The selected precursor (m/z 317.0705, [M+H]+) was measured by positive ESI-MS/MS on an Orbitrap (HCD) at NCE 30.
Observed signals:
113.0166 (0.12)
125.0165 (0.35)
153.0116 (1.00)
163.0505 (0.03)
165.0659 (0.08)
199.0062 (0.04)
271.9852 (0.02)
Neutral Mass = 316.0630
Precursor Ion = C14H13N4O3S+
Fragments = 165.0659 C8H9N2O2+; 163.0505 C8H7N2O2+; 153.0116 C6H5N2OS+; 125.0165 C5H5N2S+; 113.0166 C4H5N2S+
Formula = C14H12N4O3S
Rdbe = 11
Groups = amide; thioether; benzene ring; pyrimidine
Smiles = O=C(CSc1ncccn1)NN=Cc1ccc2c(c1)OCO2
